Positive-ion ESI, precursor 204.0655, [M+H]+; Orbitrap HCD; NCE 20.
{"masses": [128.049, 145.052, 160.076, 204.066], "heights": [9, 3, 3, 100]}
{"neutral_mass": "203.0582", "formula": "C11H9NO3", "smiles": "c1cccc2ncc(OC)c(C(=O)O)c12"}
